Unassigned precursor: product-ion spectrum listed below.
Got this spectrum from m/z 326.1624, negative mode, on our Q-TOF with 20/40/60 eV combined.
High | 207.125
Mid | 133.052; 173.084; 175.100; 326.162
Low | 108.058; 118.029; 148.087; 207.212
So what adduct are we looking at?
[M-H]-
Neutral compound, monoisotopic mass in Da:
327.1695
Formula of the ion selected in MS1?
C17H20N5O2-
Annotate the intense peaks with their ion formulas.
207.125 C10H15N4O-, 175.100 C9H11N4-, 133.052 C6H5N4-
Which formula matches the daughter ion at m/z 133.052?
C6H5N4-
m/z 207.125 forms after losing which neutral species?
C7H5NO
What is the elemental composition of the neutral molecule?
C17H21N5O2
How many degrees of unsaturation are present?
10
Substructures:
amide, methoxy, pyridine, pyrrolidine
Structure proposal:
C1C(OC)CC(c2nc(C3CC3)n[nH]2)N1C(=O)Cc1cccnc1
Which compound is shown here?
1-[(2S,4R)-2-(3-cyclopropyl-1H-1,2,4-triazol-5-yl)-4-methoxypyrrolidin-1-yl]-2-(pyridin-3-yl)ethan-1-one
